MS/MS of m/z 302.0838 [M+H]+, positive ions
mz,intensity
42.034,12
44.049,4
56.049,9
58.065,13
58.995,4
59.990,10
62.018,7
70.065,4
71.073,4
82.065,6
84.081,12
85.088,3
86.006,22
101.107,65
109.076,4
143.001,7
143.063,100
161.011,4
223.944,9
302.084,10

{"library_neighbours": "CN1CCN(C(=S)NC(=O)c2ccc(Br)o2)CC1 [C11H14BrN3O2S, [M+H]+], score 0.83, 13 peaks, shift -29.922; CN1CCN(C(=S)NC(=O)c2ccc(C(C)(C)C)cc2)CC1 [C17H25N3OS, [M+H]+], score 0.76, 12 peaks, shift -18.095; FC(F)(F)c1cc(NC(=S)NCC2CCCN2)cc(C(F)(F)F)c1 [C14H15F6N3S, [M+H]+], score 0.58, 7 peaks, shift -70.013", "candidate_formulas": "C11H16ClN5OS (+0.4 ppm), C13H13F2NO5 (+1.1 ppm), C16H12FNO4 (+4.9 ppm); 23 CHNOPSFCl formulas within 5 ppm", "formula": "C11H16ClN5OS", "smiles": "CN1CCN(C(=S)NC(=O)c2nn(C)cc2Cl)CC1", "instrument": "Orbitrap ID-X, MSn scans merged into one pseudo-MS2", "collision_energy": "merged NCE 20/30/40/60"}
